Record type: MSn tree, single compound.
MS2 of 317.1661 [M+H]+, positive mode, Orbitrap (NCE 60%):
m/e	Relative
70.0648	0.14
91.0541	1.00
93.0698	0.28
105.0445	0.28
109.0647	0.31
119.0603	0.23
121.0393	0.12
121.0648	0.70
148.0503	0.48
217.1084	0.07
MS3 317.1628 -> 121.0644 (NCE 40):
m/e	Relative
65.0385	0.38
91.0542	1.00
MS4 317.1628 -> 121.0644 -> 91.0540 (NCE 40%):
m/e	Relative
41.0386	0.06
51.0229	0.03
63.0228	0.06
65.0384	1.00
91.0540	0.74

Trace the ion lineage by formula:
C18H22FN2O2+ -(C10H13FN2O)-> C8H9O+ -(CH2O)-> C7H7+
{"formula": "C18H21FN2O2", "smiles": "N1(Cc2ccccc2OC)CCC(COc2ccc(F)cn2)C1"}
